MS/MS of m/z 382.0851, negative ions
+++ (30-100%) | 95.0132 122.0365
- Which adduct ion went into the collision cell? [M+Cl]-
- Which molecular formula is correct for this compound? C21H17NO4
- What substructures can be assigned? amide; methoxy; benzene ring; furan
- Enter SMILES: COc1cc(OC)cc(C(=O)Nc2ccc3c(c2)oc2ccccc23)c1
- MS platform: Orbitrap ID-X
- Collision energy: 60% (normalized)
